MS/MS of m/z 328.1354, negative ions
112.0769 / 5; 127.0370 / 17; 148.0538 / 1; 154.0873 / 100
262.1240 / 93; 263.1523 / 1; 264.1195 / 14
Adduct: [M+HCOO]-
Neutral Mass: 283.1384
Candidate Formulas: C18H18FNO (-0.2 ppm), C12H26ClNO2S (-0.3 ppm), C15H19F2NO2 (-4.2 ppm), C8H19F2N7S (-6.6 ppm), C12H20F3NO3 (-8.2 ppm); 20 CHNOPSFCl formulas within 10 ppm
Formula: C15H19F2NO2
Fragments: 264.1195 C15H16F2NO-; 262.1240 C15H17FNO2-; 154.0873 C8H12NO2-; 127.0370 C7H5F2-; 112.0769 C6H10NO-
Smiles: CC1(C)CC1C(=O)NCC(O)Cc1ccc(F)cc1F
Instrument: Bruker timsTOF Pro 2
Collision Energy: stepped 20/40/60 eV
Ccs: 176.2
